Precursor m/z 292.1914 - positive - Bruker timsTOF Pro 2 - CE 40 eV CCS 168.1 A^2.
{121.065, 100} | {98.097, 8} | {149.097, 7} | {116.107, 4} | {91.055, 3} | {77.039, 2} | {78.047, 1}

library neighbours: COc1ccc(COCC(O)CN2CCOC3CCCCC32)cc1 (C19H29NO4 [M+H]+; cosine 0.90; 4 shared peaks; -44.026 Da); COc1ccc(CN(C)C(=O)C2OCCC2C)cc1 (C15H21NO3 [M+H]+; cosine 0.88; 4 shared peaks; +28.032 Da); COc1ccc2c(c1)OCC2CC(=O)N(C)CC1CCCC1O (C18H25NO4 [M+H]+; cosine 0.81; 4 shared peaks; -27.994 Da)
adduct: [M+H]+
candidate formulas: C10H25N7OS (0.0 ppm), C17H25NO3 (+2.3 ppm), C15H27F2NS (+3.1 ppm), C10H22FN7O2 (+7.6 ppm); 9 CHNOPSFCl formulas within 10 ppm
formula: C17H25NO3
precursor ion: C17H26NO3+
fragments: 149.097 C10H13O+, 121.065 C8H9O+, 116.107 C6H14NO+, 98.097 C6H12N+, 91.055 C7H7+
diagnostic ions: 121.065 = methoxybenzyl, 91.055 = benzyl/tropylium
smiles: COc1ccc(CC(C)C(=O)N2CCC(O)CC2C)cc1
